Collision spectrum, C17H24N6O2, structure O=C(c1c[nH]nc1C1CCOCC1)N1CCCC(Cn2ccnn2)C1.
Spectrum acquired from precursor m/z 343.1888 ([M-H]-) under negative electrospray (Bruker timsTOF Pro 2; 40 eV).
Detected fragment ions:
strong (>30%): 234.125 [C12H16N3O2-] 244.146 [C14H18N3O-] 274.157 [C15H20N3O2-]
medium (5-30%): 121.041 [C6H5N2O-] 122.048 133.040 [C7H5N2O-] 135.057 [C7H7N2O-] 150.044 178.075 190.099 [C10H12N3O-] 206.094 [C10H12N3O2-] 256.146 [C15H18N3O-] 343.190 [C17H23N6O2-]
weak (<5%): 150.081 220.108 220.112
CCS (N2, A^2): 182.4
